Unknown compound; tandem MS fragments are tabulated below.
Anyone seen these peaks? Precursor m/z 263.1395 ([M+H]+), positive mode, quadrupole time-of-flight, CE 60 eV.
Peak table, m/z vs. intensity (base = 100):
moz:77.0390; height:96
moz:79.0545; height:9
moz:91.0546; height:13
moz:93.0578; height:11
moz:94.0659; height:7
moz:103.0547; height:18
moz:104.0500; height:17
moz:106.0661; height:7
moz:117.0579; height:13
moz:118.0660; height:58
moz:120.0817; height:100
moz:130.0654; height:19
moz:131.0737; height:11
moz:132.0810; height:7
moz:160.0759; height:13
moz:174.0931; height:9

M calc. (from [M+H]+): 263.1395 - 1.0073 = 262.1322 Da
Elemental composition C14H18N2O3 (+1.8 ppm, RDBE 7), picked from 13 formulas within 10 ppm.
Given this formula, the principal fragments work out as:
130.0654 C9H8N+, loss of C5H11NO3
120.0817 C8H10N+, loss of C6H9NO3
118.0660 C8H8N+, loss of C6H11NO3
103.0547 C8H7+, loss of C6H12N2O3
77.0390 C6H5+, loss of C8H14N2O3; phenyl
Cleaved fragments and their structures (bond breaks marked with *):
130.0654 *CC(C)N(*)c1ccccc1
120.0817 *C(C)N(*)c1ccccc1
118.0660 *C(C)N(*)c1ccccc1
77.0390 *c1ccccc1
The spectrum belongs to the C14H18N2O3 compound COCC(=O)NC1CC(C)N(c2ccccc2)C1=O.
